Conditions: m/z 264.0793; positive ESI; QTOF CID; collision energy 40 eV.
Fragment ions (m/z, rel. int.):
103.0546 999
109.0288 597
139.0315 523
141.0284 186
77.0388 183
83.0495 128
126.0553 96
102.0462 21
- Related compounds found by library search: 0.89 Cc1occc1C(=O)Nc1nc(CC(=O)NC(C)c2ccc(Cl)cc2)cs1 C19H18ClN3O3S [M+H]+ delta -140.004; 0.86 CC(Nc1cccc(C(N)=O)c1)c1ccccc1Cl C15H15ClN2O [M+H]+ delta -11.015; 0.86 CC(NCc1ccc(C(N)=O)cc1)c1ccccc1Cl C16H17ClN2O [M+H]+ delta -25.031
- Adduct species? [M+H]+
- Formula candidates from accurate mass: C14H14ClNO2 (+2.7 ppm), C13H14NO3P (+3.4 ppm), C9H15Cl2N5 (+6.0 ppm), C9H11F6NO (-9.4 ppm); 31 CHNOPSFCl formulas within 10 ppm
- What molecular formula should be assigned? C14H14ClNO2
- Determine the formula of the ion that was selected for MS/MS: C14H15ClNO2+
- Which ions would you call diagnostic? 77.0388 = phenyl
- Output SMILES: o1ccc(C(=O)NC(C)c2cccc(Cl)c2)c1C
